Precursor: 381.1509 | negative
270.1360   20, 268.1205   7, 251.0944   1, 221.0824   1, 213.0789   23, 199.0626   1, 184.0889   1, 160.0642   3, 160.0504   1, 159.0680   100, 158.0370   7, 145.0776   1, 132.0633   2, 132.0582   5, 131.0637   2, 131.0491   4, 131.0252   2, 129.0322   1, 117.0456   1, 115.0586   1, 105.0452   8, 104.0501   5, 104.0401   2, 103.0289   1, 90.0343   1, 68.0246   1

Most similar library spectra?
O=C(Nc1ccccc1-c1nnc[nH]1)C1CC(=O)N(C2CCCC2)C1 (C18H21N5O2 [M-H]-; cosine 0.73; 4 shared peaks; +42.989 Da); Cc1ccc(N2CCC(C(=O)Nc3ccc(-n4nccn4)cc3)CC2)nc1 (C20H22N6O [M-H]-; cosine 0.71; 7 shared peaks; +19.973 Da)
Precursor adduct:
[M-H]-
Possible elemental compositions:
C17H31ClO5S (+0.3 ppm), C19H22N6OS (+1.6 ppm), C13H24ClF5N4O (+6.0 ppm); 102 CHNOPSFCl formulas within 10 ppm
Top-ranked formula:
C19H22N6OS
Major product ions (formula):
270.1360 C14H16N5O-, 268.1205 C14H14N5O-, 213.0789 C11H9N4O-, 159.0680 C8H7N4-, 105.0452 C6H5N2-
Predicted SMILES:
Cc1nc(CN2CCC(C(=O)Nc3ccc(-n4nccn4)cc3)CC2)cs1
Instrument:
Bruker timsTOF Pro 2
Which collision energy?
60 eV
CCS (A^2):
206.4
